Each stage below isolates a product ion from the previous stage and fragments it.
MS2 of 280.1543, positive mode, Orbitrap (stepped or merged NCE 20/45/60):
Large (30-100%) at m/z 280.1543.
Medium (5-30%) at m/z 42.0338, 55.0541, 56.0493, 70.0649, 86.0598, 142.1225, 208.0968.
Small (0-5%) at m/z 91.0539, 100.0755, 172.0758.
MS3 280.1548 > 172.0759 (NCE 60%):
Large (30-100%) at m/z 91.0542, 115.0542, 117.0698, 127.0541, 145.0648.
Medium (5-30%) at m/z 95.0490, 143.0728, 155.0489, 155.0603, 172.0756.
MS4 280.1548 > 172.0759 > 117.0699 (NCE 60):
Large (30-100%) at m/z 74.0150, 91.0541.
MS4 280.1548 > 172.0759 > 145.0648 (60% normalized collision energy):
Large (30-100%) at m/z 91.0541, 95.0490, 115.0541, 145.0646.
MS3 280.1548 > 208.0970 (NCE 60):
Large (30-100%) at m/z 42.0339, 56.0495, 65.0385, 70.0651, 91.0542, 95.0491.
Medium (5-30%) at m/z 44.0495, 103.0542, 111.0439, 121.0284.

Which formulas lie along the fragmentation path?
C15H22NO4+ -(C4H12O3)-> C11H10NO+ -(C2HNO)-> C9H9+
C15H22NO4+ -(C4H12O3)-> C11H10NO+ -(CHN)-> C10H9O+
C15H22NO4+ -(C4H8O)-> C11H14NO3+
adduct: [M+H]+
formula: C15H21NO4
smiles: OC(=O)c1cccc(OCCN2CCOCC2CC)c1
